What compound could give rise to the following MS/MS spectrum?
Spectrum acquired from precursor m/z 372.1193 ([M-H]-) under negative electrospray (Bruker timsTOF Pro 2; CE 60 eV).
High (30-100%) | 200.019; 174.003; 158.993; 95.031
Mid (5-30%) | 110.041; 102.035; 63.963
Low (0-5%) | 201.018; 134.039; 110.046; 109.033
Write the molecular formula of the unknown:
C19H20FN3O2S
What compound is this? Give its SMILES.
N#Cc1ccccc1CN1CCC(NS(=O)(=O)c2ccc(F)cc2)CC1
Name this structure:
N-{1-[(2-cyanophenyl)methyl]piperidin-4-yl}-4-fluorobenzene-1-sulfonamide
